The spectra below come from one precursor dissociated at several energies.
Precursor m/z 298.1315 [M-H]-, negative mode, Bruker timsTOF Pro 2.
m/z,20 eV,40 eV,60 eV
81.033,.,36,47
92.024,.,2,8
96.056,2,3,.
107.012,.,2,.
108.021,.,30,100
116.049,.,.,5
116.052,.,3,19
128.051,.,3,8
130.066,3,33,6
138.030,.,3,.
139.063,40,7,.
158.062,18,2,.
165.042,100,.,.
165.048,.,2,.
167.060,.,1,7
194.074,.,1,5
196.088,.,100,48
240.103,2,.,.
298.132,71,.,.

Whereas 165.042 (C6H5N4O2-) is the most intense fragment under gentle conditions, 108.021 (C4H2N3O-) prevails under harsh ones.
{"fragments": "165.042 C6H5N4O2-; 158.062 C10H8NO-; 139.063 C5H7N4O-; 130.066 C9H8N-; 116.052 C8H6N-; 108.021 C4H2N3O-", "formula": "C15H17N5O2", "smiles": "NC(=O)Cn1cc(NC(=O)N2CCc3ccccc3C2)cn1"}
